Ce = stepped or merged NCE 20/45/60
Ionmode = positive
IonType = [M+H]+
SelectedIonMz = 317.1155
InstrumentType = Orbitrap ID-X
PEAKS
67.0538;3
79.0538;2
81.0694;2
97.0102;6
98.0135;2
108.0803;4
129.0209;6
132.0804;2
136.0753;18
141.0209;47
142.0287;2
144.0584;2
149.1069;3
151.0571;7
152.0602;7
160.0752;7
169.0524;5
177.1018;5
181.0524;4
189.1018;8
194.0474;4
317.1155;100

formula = C16H17ClN4O
smiles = O=c1cc2c(nn1CC1CN(c3ccncc3Cl)C1)CCC2
